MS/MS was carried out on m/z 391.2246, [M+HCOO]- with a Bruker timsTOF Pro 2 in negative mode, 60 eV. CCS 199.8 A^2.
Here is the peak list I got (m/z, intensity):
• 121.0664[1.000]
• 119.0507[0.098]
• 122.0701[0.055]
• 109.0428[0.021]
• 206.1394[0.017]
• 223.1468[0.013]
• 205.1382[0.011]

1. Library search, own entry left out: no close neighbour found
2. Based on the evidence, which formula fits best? C20H30N2O3
3. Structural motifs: amide; benzene ring
4. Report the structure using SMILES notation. Cc1ccc(OCCC(=O)NC2(C(N)=O)CCC(C)(C)CC2)cc1C
5. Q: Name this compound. 1-[3-(3,4-dimethylphenoxy)propanamido]-4,4-dimethylcyclohexane-1-carboxamide
